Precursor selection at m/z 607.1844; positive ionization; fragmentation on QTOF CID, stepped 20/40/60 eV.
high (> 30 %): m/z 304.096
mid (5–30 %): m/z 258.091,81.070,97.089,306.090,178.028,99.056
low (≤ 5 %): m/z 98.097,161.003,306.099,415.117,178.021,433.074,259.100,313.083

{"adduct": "[2M+H]+", "formula": "C11H17N3O5S", "fragments": "304.096 C11H18N3O5S+; 97.089 C6H11N+; 81.070 C6H9+", "rdbe": "5", "smiles": "Cc1onc(N)c1S(=O)(=O)N1C(C(=O)O)CCC1(C)C"}
